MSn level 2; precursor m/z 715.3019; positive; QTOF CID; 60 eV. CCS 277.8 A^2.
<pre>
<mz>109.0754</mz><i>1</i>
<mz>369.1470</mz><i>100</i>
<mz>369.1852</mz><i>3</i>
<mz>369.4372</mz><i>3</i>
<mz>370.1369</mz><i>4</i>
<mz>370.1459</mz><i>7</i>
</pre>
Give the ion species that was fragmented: [2M+Na]+. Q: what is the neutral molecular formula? C18H23ClN4O. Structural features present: amide, tertiary amine, benzene ring, piperazine, pyrazole, aryl chloride. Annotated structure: Cc1nn(C)cc1CN1CCN(C(=O)Cc2cccc(Cl)c2)CC1. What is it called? 2-(3-chlorophenyl)-1-{4-[(1,3-dimethyl-1H-pyrazol-4-yl)methyl]piperazin-1-yl}ethan-1-one.
